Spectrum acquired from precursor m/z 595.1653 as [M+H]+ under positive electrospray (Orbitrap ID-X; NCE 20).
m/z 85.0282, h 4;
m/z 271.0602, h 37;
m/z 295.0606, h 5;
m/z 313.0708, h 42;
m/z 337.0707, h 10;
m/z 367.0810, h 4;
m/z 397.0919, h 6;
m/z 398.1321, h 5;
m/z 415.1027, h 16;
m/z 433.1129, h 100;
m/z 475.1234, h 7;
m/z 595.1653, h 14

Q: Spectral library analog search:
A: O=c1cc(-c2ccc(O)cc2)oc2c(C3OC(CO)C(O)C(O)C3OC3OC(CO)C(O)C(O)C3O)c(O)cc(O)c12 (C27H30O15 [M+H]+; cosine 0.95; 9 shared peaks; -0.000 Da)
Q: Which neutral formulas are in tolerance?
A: C27H30O15 (-0.8 ppm), C15H34Cl2F2N8O8S (+2.5 ppm), C32H33Cl2N2O3P (-4.3 ppm), C21H32ClN6O10P (-4.3 ppm), C24H25ClF2N8O6 (+4.5 ppm); 454 CHNOPSFCl formulas within 5 ppm
Q: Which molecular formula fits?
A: C27H30O15
Q: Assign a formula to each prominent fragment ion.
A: 475.1234 C23H23O11+; 433.1129 C21H21O10+; 415.1027 C21H19O9+; 397.0919 C21H17O8+; 337.0707 C19H13O6+; 313.0708 C17H13O6+; 295.0606 C17H11O5+; 271.0602 C15H11O5+
